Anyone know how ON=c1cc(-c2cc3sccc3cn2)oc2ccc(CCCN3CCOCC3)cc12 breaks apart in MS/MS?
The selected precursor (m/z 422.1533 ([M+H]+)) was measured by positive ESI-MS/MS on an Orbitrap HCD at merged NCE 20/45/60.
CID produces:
MZ: 100.0753 152.0161 160.0212 176.0164 180.0112 291.0590 292.0667 305.0745 306.0825 307.0540 309.0695 317.0744 319.0899 348.1164 376.1116 422.1532
Height: 365 174 95 100 63 98 613 533 59 61 97 132 73 129 85 999
label: [C5H10NO+] - - - - [C17H11N2OS+] [C17H12N2OS+] [C18H13N2OS+] [C18H14N2OS+] [C17H11N2O2S+] [C17H13N2O2S+] [C19H13N2OS+] [C19H15N2OS+] [C20H18N3OS+] [C21H18N3O2S+] [C23H24N3O3S+]
